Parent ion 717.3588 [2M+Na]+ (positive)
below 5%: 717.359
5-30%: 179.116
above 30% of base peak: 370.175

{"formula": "C18H25N3O4", "precursor_ion": "C36H50N6NaO8+", "fragments": "370.175 C18H25N3NaO4+; 179.116 C8H16N2NaO+", "smiles": "CCC(=O)Nc1ccc(O)c(C(=O)NCCN2CCCCCC2=O)c1", "instrument": "Bruker timsTOF Pro 2", "collision_energy": "stepped 20/40/60 eV", "ccs": "253.6"}
